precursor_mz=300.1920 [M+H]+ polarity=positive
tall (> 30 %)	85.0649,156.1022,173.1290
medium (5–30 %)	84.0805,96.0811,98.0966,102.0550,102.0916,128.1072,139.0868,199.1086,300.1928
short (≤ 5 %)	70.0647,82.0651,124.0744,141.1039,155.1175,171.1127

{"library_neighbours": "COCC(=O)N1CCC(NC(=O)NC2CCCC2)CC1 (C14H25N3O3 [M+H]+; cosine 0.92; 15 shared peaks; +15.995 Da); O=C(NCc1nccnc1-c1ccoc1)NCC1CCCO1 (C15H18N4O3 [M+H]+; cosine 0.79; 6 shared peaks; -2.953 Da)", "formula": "C14H25N3O4", "fragments": "199.1086 C9H15N2O3+; 173.1290 C8H17N2O2+; 156.1022 C8H14NO2+; 96.0811 C6H10N+; 85.0649 C5H9O+", "diagnostic_ions": "84.0805 = tetrahydropyridinium (piperidine type)", "groups": "amide, methoxy, urea, piperidine", "smiles": "COCC(=O)N1CCC(NC(=O)NC2CC(OC)C2)CC1", "name": "1-[1-(2-methoxyacetyl)piperidin-4-yl]-3-[(1r,3r)-3-methoxycyclobutyl]urea", "instrument": "Bruker timsTOF Pro 2", "collision_energy": "stepped 20/40/60 eV", "ccs": "172.8"}
